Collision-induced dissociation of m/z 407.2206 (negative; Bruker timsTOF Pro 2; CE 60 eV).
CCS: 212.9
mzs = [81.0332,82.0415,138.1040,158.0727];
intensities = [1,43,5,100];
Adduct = [M-H]-
Neutral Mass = 408.2274
Formula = C22H28N6O2
Fragments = 158.0727 C9H8N3-; 138.1040 C7H12N3-; 82.0415 C3H4N3-
Smiles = CC(C)Cn1nccc1NC(=O)C(=O)Nc1cc(-c2ccccc2)nn1C(C)(C)C
